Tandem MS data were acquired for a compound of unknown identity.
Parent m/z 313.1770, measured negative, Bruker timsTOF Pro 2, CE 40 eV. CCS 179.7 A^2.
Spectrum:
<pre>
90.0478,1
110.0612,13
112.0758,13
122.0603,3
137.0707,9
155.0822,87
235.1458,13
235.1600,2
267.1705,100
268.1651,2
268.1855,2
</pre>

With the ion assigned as [M+HCOO]-, the free molecule has mass 313.1770 - 44.9982 = 268.1788.
There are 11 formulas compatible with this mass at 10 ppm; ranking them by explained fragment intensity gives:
C14H24N2O3 +0.4 ppm, 99%
C12H21FN6 -8.9 ppm, 98%
C8H25N6O2P +4.2 ppm, 57%
Note: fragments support C14H24N2O3 best. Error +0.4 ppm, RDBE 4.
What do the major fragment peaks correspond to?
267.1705 C14H23N2O3-, loss of formic acid from the adduct (CH2O2)
235.1458 C13H19N2O2-, loss of C2H6O3
155.0822 C7H11N2O2-, loss of C8H14O3
137.0707 C7H9N2O-, loss of C8H16O4
112.0758 C6H10NO-, loss of C9H15NO4
110.0612 C6H8NO-, loss of C9H17NO4
Substructure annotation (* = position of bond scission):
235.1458 *C1(CCNC(=O)C2CC(C)CC(=O)N2)CCC1
155.0822 *NC(=O)C1CC(C)CC(=O)N1
112.0758 *C1CC(C)CC(=O)N1
110.0612 *C1CC(C)CC(=O)N1
The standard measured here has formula C14H24N2O3 and structure O=C1CC(C)CC(C(=O)NCCC2(OC)CCC2)N1.
